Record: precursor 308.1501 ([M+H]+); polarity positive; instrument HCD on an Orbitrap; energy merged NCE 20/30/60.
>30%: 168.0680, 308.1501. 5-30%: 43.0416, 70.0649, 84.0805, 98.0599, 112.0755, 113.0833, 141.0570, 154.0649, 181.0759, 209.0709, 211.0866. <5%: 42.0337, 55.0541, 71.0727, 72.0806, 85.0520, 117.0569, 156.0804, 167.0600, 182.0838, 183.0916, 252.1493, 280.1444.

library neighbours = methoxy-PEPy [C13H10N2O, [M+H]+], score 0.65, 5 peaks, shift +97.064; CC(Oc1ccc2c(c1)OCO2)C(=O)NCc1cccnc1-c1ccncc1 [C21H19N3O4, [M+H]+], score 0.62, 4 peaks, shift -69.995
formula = C17H17N5O
groups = amide, benzene ring, pyridine, pyrrolidine
smiles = O=C(Cn1cc(-c2cnc3ccccc3c2)nn1)N1CCCC1
